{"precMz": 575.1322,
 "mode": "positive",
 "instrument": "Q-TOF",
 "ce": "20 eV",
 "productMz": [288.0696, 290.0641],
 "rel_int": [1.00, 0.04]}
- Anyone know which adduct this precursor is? [2M+H]+
- Computed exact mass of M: 287.0616
- Anyone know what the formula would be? C15H13NO3S
- Resolved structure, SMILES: O=C(O)c1cccc(NC(=O)c2cc3c(s2)CCC3)c1
- Which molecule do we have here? 3-{4H,5H,6H-cyclopenta[b]thiophene-2-amido}benzoic acid
